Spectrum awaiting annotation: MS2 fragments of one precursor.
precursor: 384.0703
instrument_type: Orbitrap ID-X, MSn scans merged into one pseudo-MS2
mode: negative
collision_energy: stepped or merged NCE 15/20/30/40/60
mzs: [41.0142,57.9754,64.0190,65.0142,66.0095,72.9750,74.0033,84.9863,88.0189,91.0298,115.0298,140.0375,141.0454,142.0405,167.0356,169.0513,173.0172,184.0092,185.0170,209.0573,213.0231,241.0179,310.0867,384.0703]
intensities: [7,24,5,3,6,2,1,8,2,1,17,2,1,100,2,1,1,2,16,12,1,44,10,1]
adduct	[M-H]-
neutral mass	385.0780
fragments	241.0179 C11H5N4OS-, 84.9863 C2HN2S-, 57.9754 CNS-
formula	C16H15N7OS2
smiles	CC(C)c1nnc(NC(=O)CSc2nnc3c(n2)[nH]c2ccccc23)s1
